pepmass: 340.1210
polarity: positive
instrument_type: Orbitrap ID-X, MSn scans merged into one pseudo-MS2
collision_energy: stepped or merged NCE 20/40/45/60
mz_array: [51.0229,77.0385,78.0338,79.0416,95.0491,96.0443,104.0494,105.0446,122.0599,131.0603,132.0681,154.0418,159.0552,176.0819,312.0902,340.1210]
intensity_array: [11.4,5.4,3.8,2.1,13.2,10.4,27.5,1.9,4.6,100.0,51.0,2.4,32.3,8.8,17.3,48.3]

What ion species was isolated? [M+H]+. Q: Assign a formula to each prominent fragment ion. 159.0552 C9H7N2O+, 132.0681 C8H8N2+, 131.0603 C8H7N2+. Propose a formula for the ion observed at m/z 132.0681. C8H8N2+. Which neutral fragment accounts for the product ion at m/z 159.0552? C10H12ClN. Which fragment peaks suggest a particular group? 77.0385 = phenyl. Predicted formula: C19H18ClN3O. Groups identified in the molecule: amide, benzene ring, pyridine, aryl chloride. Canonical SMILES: O=C(Cc1c[nH]c2ncccc12)NC1(c2ccc(Cl)cc2)CCC1.
